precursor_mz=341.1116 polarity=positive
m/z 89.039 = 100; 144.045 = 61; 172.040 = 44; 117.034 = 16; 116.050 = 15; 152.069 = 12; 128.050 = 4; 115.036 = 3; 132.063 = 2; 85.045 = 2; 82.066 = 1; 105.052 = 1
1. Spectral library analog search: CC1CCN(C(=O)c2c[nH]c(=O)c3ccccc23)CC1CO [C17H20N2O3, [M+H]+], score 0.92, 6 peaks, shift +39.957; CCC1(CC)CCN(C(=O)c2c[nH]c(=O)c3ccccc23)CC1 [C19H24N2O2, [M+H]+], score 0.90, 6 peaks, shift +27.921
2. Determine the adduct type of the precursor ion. [M+H]+
3. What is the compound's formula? C16H15F3N2O3
4. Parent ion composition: C16H16F3N2O3+
5. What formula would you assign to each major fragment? 172.040 C10H6NO2+, 144.045 C9H6NO+, 89.039 C4H6FO+
6. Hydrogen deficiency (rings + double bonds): 9
7. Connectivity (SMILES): O=C(c1c[nH]c(=O)c2ccccc12)N1CCC(C(F)(F)F)C1CO
8. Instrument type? Bruker timsTOF Pro 2
9. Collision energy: 60 eV
10. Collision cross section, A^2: 172.9
